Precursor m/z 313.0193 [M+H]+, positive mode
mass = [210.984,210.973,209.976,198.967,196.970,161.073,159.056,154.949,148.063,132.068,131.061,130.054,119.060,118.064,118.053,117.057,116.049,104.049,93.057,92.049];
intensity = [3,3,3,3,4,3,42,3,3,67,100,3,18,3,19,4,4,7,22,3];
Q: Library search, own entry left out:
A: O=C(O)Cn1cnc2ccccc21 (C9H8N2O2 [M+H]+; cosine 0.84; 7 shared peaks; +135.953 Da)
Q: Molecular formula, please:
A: C12H13BrN2O3
Q: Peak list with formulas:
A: 159.056 C9H7N2O+, 132.068 C8H8N2+, 131.061 C8H7N2+, 119.060 C7H7N2+, 118.053 C7H6N2+, 116.049 C8H6N+, 104.049 C7H6N+, 93.057 C6H7N+
Q: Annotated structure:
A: CCOCC(=O)N1CC(=O)Nc2cc(Br)ccc21
Q: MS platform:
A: Bruker timsTOF Pro 2
Q: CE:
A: 60 eV
Q: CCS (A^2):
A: 162.1
